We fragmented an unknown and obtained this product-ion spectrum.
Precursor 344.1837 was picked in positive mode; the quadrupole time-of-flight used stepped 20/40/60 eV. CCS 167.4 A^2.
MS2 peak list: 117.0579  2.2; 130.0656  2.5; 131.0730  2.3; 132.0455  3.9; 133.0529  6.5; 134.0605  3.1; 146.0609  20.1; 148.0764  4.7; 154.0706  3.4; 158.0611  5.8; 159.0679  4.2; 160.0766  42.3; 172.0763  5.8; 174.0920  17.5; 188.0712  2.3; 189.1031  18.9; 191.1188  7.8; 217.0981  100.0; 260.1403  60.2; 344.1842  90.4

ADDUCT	[M+H]+
NEUTRAL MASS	343.1757
FORMULA	C16H21N7O2
RDBE	10
SMILES	CC(NC(=O)N1CC2CC(C1)c1cccc(=O)n1C2)c1nnnn1C
